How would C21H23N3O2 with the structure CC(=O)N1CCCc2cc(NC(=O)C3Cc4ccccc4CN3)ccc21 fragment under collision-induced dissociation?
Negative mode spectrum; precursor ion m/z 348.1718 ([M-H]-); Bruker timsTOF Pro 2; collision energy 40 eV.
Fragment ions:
ABUNDANT (30-100%)	189.103
LESS ABUNDANT (5-30%)	130.066,244.109,348.173
LOW ABUNDANCE (0-5%)	146.085,147.093
